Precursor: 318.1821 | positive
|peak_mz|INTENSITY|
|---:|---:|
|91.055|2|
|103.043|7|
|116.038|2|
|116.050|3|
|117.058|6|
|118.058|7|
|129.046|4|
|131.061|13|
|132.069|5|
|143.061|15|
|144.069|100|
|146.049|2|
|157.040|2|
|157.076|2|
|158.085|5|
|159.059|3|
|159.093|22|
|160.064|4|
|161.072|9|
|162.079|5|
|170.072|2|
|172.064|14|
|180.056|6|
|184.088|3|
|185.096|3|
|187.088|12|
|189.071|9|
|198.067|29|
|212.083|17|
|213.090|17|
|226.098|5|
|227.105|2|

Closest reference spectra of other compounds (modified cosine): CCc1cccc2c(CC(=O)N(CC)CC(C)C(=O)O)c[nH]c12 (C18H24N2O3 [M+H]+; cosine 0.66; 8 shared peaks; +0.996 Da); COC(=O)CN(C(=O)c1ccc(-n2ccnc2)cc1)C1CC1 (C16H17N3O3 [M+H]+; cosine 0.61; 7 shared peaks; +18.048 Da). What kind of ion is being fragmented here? [M+H]+. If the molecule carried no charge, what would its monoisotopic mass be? 317.1739. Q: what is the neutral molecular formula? C17H23N3O3. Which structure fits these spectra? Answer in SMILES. CCOC1CC(N(C)C(=O)c2ccc3c(c2)nc(CO)n3C)C1. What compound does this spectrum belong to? N-(3-ethoxycyclobutyl)-2-(hydroxymethyl)-N,1-dimethyl-1H-1,3-benzodiazole-5-carboxamide. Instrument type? Bruker timsTOF Pro 2. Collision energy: 60 eV. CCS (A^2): 188.4.
